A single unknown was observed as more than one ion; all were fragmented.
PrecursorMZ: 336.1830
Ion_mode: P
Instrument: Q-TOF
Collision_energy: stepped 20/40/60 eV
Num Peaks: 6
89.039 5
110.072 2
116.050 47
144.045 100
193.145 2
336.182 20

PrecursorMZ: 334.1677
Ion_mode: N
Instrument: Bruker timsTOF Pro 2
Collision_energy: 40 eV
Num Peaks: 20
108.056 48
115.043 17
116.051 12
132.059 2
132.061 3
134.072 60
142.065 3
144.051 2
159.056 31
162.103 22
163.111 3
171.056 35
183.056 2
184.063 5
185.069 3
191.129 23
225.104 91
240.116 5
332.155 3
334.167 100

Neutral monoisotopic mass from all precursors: 335.1757 from 336.1830 as [M+H]+, 335.1750 from 334.1677 as [M-H]-.
{"formula": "C19H21N5O", "fragments": "from the [M+H]+ precursor, 144.045 C9H6NO+; 116.050 C8H6N+", "smiles": "C1(Nc2ccc(C)nn2)CCN(C(=O)c2ccc3cc[nH]c3c2)CC1"}
